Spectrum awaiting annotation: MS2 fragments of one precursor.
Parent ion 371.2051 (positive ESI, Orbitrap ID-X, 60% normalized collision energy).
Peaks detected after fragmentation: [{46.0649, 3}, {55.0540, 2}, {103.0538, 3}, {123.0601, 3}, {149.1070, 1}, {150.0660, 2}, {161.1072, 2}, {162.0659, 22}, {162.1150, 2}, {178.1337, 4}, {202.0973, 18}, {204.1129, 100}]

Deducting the [M+H]+ adduct from the precursor gives 371.2051 - 1.0073 = 370.1978 Da.
28 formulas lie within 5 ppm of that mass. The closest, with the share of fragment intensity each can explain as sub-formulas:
C16H22N10O 0.0 ppm, 98%
C18H25F3N4O -0.6 ppm, 100%
C13H23FN10O2 -3.0 ppm, 100%
C18H25F3N4O and C13H23FN10O2 tie on the fragments. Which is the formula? C18H25F3N4O (-0.6 ppm, RDBE 7).
Explaining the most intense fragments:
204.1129 C11H14N3O+, loss of C7H12F3N
202.0973 C11H12N3O+, loss of C7H14F3N
178.1337 C10H16N3+, loss of C8H10F3NO
162.0659 C8H8N3O+, loss of C10H18F3N
Fragment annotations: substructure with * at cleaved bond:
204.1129 *C(=O)NCc1ccnc(N2CCCC2)c1
202.0973 *C(=O)NCc1ccnc(N2CCCC2)c1
178.1337 *NCc1ccnc(N2CCCC2)c1
Solution: 1-{[2-(pyrrolidin-1-yl)pyridin-4-yl]methyl}-3-[4-(trifluoromethyl)cyclohexyl]urea (C18H25F3N4O), SMILES O=C(NCc1ccnc(N2CCCC2)c1)NC1CCC(C(F)(F)F)CC1.
